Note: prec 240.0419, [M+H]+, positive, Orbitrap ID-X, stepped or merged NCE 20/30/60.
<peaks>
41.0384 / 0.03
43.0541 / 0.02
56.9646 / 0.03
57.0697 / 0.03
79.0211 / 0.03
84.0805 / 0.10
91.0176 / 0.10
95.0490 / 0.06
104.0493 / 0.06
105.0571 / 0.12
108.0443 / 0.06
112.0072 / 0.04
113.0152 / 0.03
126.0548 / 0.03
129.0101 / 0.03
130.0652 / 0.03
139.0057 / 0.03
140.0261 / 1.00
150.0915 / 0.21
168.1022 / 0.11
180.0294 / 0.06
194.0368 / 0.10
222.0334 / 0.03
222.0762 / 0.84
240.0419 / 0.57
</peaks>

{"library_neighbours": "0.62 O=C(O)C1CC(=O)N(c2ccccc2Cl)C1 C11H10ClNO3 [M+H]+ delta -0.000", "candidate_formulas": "C11H10ClNO3 (-1.2 ppm), C7H8F3N3OS (+2.5 ppm), C10H2FN7 (-4.0 ppm), C5H10F4NO3P (+4.9 ppm), C12H5F4N (-5.0 ppm); 11 CHNOPSFCl formulas within 5 ppm", "formula": "C11H10ClNO3", "fragments": "194.0368 C10H9ClNO+, 140.0261 C7H7ClN+, 112.0072 C6H5Cl+, 105.0571 C7H7N+, 104.0493 C7H6N+, 57.0697 C4H9+", "diagnostic_ions": "57.0697 = butyl cation", "smiles": "c1cc(Cl)cc(N2CC(C(=O)O)CC2=O)c1", "name": "1-(3-chlorophenyl)-5-oxopyrrolidine-3-carboxylic acid"}
